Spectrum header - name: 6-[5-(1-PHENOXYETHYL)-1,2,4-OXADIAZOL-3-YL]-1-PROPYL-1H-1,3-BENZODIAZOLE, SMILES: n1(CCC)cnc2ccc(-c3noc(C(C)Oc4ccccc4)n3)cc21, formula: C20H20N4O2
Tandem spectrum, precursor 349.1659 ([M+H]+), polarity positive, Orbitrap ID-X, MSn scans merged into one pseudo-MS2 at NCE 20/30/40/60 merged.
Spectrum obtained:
349.1658:34[C20H21N4O2+] 256.1318:100 255.1241:54[C14H15N4O+] 213.0773:26[C11H9N4O+] 202.0977:2 186.1027:50 160.0507:20 159.0667:19[C8H7N4+] 145.0508:2 144.0556:58 117.0447:6[C7H5N2+] 90.0338:7 55.0179:4 43.0543:3[C3H7+] 41.0386:3[C3H5+]
